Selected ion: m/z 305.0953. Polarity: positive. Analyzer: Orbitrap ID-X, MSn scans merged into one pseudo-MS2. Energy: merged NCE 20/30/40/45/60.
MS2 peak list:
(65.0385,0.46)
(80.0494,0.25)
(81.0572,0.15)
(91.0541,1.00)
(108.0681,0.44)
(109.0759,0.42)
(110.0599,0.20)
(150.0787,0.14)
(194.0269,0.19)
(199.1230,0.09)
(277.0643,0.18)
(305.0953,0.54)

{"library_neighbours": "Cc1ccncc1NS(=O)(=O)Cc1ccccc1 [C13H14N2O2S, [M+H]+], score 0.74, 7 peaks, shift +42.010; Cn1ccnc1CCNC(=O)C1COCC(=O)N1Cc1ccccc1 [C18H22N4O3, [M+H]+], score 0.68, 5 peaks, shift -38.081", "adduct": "[M+H]+", "formula": "C15H16N2O3S", "groups": "amide; sulfone; benzene ring; pyridine", "smiles": "Cc1ccnc(NC(=O)CS(=O)(=O)Cc2ccccc2)c1"}
